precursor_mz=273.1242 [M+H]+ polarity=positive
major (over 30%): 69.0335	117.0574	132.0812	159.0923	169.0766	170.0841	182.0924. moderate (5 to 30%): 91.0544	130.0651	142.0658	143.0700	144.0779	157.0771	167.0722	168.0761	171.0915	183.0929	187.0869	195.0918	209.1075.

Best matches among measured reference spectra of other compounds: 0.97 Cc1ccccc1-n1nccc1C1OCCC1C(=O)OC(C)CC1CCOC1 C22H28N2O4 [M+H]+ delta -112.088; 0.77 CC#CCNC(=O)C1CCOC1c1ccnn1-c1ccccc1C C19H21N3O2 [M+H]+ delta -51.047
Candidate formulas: C15H16N2O3 (+3.1 ppm), C14H21ClO3 (-3.7 ppm), C9H17N6O2P (+6.8 ppm); 27 CHNOPSFCl formulas within 10 ppm
Deduce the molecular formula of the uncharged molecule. C15H16N2O3
For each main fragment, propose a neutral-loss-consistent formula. 209.1075 C14H13N2+; 183.0929 C12H11N2+; 171.0915 C11H11N2+; 170.0841 C11H10N2+; 169.0766 C11H9N2+; 159.0923 C10H11N2+; 142.0658 C10H8N+; 69.0335 C4H5O+
Which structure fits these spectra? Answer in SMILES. Cc1ccccc1-n1nccc1C1OCCC1C(=O)O
MS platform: Bruker timsTOF Pro 2
Collision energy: 40 eV
CCS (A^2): 157.4
